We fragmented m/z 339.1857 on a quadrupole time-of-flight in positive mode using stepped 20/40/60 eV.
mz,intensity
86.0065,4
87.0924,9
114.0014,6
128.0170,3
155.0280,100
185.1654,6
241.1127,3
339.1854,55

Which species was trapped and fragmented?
[M+H]+
Best-fit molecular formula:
C16H26N4O2S
Report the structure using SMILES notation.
CNc1snc(C)c1C(=O)N1CCN(C(=O)CC(C)(C)C)CC1
